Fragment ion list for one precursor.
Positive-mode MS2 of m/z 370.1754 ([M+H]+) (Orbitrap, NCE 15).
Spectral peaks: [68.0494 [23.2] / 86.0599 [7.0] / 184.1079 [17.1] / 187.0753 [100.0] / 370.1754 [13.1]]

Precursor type [M+H]+; M(neutral) = 370.1754 - 1.0073 = 369.1681 Da.
Candidates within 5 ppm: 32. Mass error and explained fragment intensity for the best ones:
C15H24ClN7O2 +0.3 ppm, 100%
C14H24N7O3P +0.8 ppm, 100%
C10H21F2N9O4 -0.9 ppm, 100%
C20H23N3O4 -2.0 ppm, 100%
Tie-break: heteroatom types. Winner C20H23N3O4 (-2.0 ppm, RDBE 11); runner-up C15H24ClN7O2 needs more element kinds.
Fragment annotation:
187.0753 C12H11O2+, loss of C8H13N3O2
184.1079 C8H14N3O2+, loss of C12H10O2
86.0599 C4H8NO+, loss of C16H16N2O3
68.0494 C4H6N+, loss of C16H18N2O4
Fragment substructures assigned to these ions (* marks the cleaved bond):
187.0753 *C(=O)Cc1coc2cc(C)c(C)cc12
184.1079 *N1CC(O)CC1c1nnc(CC)o1
86.0599 *C1CC(O)CN1*
ID: C1C(O)CN(C(=O)Cc2coc3cc(C)c(C)cc23)C1c1nnc(CC)o1  FORMULA: C20H23N3O4
